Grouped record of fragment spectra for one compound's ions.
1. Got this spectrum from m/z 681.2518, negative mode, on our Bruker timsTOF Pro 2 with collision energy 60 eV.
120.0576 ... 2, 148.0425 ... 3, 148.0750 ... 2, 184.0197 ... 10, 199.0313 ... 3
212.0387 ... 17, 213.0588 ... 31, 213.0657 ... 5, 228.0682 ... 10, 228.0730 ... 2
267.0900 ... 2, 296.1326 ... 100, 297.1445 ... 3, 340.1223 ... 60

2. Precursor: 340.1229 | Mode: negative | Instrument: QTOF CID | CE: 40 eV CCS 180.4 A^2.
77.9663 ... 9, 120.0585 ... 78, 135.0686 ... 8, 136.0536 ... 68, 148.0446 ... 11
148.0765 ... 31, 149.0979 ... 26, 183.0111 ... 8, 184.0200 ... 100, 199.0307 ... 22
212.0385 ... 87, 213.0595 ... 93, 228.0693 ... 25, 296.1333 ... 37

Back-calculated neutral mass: 341.1295 from 681.2518 as [2M-H]-; 341.1302 from 340.1229 as [M-H]-.
FORMULA	C16H23NO5S
FRAGMENTS	from the [M-H]- precursor, 296.1333 C15H22NO3S-, 213.0595 C10H13O3S-, 212.0385 C9H10NO3S-, 149.0979 C10H13O-, 120.0585 C8H8O-
SMILES	CCOc1ccc(S(=O)(=O)N2CCC(C(=O)O)CC2)c(C)c1C
